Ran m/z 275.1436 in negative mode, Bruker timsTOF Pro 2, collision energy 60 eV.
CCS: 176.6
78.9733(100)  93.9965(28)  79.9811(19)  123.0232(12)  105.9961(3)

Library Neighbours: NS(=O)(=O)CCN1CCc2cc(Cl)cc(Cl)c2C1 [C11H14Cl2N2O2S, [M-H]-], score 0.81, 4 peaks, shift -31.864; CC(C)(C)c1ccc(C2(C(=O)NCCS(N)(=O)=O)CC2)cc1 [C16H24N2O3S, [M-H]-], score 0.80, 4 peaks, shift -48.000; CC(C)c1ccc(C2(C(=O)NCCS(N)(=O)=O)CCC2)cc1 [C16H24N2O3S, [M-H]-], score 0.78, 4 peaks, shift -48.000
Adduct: [M-H]-
Neutral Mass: 276.1508
Formula: C12H24N2O3S
Smiles: C(C)(CC(=O)NCCS(N)(=O)=O)C1CCCCC1
